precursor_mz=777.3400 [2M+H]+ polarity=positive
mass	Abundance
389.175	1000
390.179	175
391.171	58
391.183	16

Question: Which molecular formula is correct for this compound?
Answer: C20H25ClN4O2
Question: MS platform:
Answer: Bruker timsTOF Pro 2
Question: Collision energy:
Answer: 20 eV
Question: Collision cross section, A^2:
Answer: 274.9
